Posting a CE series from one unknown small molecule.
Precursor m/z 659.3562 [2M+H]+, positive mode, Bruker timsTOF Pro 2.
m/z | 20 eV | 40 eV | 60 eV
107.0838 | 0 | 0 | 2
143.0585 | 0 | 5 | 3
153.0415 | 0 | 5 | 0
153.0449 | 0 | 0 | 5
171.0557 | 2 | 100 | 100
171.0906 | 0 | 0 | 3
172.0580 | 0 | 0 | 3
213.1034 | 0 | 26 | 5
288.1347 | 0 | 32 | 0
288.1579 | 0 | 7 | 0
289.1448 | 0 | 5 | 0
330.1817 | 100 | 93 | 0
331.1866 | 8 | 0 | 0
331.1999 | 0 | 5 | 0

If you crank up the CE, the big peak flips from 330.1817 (C18H24N3O3+) to 171.0557 (C10H7N2O+).
fragments	330.1817 C18H24N3O3+; 288.1347 C15H18N3O3+; 213.1034 C13H13N2O+; 171.0557 C10H7N2O+
formula	C18H23N3O3
smiles	CC(C)OCC1CN(C(=O)c2ccccc2-c2cn[nH]c2)CCO1
